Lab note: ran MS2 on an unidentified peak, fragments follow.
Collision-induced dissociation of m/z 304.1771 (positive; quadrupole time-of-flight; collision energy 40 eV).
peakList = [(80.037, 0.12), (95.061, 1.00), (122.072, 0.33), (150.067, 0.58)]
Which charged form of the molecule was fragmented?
[M+H]+
Which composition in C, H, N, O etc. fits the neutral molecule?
C15H21N5O2
Compound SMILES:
CN(C)c1cnc(C(=O)N2CCC(N3CCCC3=O)C2)cn1
